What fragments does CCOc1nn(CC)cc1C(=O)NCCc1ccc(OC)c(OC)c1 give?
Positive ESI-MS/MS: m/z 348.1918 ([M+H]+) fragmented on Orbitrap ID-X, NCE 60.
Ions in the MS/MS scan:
mz,intensity
105.0700,41
111.0190,490
133.0649,27
134.0729,24
135.0442,21
139.0504,999
139.0866,39
150.0677,107
157.0609,269
165.0913,81
167.0818,217
